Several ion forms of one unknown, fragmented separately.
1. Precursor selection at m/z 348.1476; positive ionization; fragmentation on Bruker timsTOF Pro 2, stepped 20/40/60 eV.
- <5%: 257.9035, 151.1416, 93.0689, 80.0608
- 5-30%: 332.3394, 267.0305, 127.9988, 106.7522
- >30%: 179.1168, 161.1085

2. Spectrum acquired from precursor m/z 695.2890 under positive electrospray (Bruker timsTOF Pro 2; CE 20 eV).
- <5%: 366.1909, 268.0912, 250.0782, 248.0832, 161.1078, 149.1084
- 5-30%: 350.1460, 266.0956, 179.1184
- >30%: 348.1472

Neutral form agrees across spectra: 347.1403 from 348.1476 as [M+H]+; 347.1409 from 695.2890 as [2M+H]+.
FORMULA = C18H22ClN3O2
FRAGMENTS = from the [M+H]+ precursor, 179.1168 C10H15N2O+, 93.0689 C7H9+, 80.0608 C6H8+
SMILES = Cc1ccc(C(=O)NC(c2cnn(C)c2)C2(CO)CCC2)c(Cl)c1
